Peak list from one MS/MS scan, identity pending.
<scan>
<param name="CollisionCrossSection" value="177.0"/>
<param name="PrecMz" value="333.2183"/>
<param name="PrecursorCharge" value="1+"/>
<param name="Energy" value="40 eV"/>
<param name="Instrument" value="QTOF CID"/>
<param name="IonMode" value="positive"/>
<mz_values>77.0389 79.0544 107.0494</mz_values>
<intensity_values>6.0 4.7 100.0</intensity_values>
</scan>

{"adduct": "[M+H]+", "formula": "C19H28N2O3", "smiles": "NC(=O)CC1(O)CCCN(Cc2ccccc2OC2CCCC2)C1"}
